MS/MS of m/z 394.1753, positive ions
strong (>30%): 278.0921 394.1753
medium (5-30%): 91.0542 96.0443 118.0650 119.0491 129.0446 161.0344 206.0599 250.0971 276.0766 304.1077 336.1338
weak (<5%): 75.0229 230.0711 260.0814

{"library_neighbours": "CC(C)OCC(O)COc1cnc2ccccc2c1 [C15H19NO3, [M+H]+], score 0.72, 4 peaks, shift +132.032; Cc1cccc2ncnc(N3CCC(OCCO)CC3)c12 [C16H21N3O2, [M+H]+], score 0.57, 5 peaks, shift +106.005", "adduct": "[M+H]+", "neutral_mass": "393.1689", "candidate_formulas": "C22H23N3O4 (-2.1 ppm), C22H26ClF2NO (+2.4 ppm), C16H28ClN3O6 (+3.5 ppm), C20H22F3N3O2 (+4.1 ppm); 44 CHNOPSFCl formulas within 5 ppm", "formula": "C22H23N3O4", "fragments": "278.0921 C16H12N3O2+, 276.0766 C16H10N3O2+, 250.0971 C15H12N3O+", "rdbe": "13", "class": "Organoheterocyclic compounds > Diazanaphthalenes > Benzodiazines", "smiles": "C#Cc1cccc(Nc2ncnc3cc(OCCOC)c(OCCOC)cc23)c1", "name": "Erlotinib", "instrument": "Orbitrap ID-X, MSn scans merged into one pseudo-MS2", "collision_energy": "NCE 20/40/45/60 merged"}
